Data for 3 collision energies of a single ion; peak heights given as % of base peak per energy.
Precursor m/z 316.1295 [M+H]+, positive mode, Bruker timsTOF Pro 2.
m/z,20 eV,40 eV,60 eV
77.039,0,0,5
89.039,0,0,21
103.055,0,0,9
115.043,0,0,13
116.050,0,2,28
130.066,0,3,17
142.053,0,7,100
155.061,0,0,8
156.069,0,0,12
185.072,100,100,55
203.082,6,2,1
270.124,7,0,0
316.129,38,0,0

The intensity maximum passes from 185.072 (C11H9N2O+) at low energy to 142.053 (C9H6N2+) at high energy.
Assign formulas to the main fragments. 185.072 C11H9N2O+; 156.069 C10H8N2+; 142.053 C9H6N2+
Best-fit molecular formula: C16H17N3O4
Structure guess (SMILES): Cc1cc(C(=O)N2CCOC(C(=O)O)C2)nn1-c1ccccc1
